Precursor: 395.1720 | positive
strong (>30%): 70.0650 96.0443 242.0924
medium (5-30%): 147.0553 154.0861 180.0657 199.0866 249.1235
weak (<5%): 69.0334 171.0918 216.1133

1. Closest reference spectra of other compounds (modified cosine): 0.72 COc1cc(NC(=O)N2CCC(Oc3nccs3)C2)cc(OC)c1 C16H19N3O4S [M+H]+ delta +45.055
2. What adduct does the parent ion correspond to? [M+H]+
3. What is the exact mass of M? 394.1641
4. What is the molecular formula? C21H22N4O4
5. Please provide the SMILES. C(=O)(Nc1cccc(OC)c1OC)N1CCC(Oc2cnc3ccccc3n2)C1
6. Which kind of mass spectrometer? Orbitrap ID-X
7. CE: NCE 30
